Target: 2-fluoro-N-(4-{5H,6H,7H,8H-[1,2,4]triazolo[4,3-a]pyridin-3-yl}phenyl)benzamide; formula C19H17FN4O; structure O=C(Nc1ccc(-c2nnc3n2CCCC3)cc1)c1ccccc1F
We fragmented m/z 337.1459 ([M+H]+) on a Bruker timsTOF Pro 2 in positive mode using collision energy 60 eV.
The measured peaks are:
m/z & int & label \\
123.025 & 100 & C7H4FO+ \\
120.045 & 37 & C7H6NO+ \\
95.029 & 21 & C6H4F+ \\
241.078 & 14 &  \\
175.075 & 13 &  \\
214.122 & 10 &  \\
187.111 & 8 &  \\
296.108 & 7 & C16H13FN4O+ \\
172.078 & 5 &  \\
216.114 & 5 &  \\
75.023 & 4 & C6H3+ \\
173.084 & 4 &  \\
186.104 & 4 &  \\
174.067 & 3 &  \\
118.053 & 3 &  \\
122.041 & 2 & C7H5FN+ \\
